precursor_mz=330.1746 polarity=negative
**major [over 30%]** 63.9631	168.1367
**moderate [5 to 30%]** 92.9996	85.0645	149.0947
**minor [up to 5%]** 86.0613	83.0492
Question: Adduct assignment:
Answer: [M-H]-
Question: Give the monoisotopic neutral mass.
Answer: 331.1817
Question: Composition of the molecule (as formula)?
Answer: C16H29NO4S
Question: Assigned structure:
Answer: O=C(CCCC1CCCCC1)NCC1(O)CCS(=O)(=O)CC1
Question: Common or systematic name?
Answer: 4-cyclohexyl-N-[(4-hydroxy-1,1-dioxo-1lambda6-thian-4-yl)methyl]butanamide
Question: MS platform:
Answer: Bruker timsTOF Pro 2
Question: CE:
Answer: 60 eV
Question: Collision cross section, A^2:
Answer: 184.4
